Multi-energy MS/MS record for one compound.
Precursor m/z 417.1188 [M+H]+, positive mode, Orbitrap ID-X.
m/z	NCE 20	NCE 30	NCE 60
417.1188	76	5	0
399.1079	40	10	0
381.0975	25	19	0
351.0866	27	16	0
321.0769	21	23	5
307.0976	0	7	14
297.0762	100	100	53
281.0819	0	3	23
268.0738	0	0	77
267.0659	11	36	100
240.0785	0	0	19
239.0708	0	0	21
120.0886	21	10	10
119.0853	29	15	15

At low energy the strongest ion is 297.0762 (C17H13O5+), but at high energy 267.0659 (C16H11O4+) outgrows it.
- Which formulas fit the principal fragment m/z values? 399.1079 C21H19O8+; 381.0975 C21H17O7+; 351.0866 C20H15O6+; 321.0769 C19H13O5+; 297.0762 C17H13O5+; 281.0819 C17H13O4+; 268.0738 C16H12O4+; 267.0659 C16H11O4+
- Elemental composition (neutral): C21H20O9
- Give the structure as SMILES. O=c1c(-c2ccc(O)cc2)coc2c(C3OC(CO)C(O)C(O)C3O)c(O)ccc12
- Can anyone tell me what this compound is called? Puerarin
- Reported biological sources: Pueraria montana, Pueraria tuberosa and 2 more
